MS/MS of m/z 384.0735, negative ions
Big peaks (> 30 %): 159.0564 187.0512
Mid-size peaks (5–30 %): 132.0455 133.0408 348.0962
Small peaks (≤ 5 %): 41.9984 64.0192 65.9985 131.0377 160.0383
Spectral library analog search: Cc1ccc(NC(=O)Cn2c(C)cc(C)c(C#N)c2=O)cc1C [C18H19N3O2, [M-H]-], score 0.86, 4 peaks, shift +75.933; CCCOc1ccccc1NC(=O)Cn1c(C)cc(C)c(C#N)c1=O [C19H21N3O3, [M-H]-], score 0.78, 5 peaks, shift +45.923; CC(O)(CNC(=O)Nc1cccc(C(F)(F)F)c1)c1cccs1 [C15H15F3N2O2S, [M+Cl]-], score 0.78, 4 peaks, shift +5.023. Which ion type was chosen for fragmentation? [M+Cl]-. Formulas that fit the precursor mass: C18H18F2NO2P (-0.6 ppm), C17H14F3N3O2 (+0.8 ppm), C12H17F6N3S (-1.8 ppm), C9H21F2N5O3S2 (-3.7 ppm); 44 CHNOPSFCl formulas within 5 ppm. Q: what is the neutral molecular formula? C17H14F3N3O2. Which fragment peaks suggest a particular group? 41.9984 = cyanate. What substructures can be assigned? amide, nitrile, benzene ring, pyridine, trifluoromethyl. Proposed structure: c1(=O)c(C#N)c(C)cc(C)n1CC(=O)Nc1ccccc1C(F)(F)F. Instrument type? Orbitrap ID-X, MSn scans merged into one pseudo-MS2. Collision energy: stepped or merged NCE 15/20/40/60.
